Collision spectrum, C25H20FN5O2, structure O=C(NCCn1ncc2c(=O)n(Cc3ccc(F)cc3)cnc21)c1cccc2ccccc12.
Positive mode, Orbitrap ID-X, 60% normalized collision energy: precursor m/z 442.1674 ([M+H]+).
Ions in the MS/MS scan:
198.0910 / 28 | 155.0605 / 259 | 155.0486 / 1000 | 145.0643 / 251 | 127.0539 / 32 | 109.0444 / 21
